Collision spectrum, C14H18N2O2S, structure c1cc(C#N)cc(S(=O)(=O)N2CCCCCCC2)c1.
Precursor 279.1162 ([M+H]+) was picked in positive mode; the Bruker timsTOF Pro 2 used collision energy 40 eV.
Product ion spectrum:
102.034 : 1000 C7H4N+ / 70.065 : 447 C4H8N+ / 130.040 : 249 / 98.096 : 137 C6H12N+ / 165.996 : 127 C7H4NO2S+ / 84.081 : 112 C5H10N+ / 75.023 : 39 C6H3+ / 81.069 : 36 C6H9+ / 112.113 : 34 C7H14N+
